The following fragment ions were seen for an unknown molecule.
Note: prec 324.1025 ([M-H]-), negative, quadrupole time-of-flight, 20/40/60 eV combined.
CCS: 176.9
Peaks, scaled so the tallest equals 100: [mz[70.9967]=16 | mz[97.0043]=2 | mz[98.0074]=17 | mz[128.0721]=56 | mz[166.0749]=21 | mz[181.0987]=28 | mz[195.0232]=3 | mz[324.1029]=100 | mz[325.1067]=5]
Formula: C14H19N3O4S
Smiles: Cc1ncsc1C(=O)N(C)CC(=O)N1CCCC(C(=O)O)C1
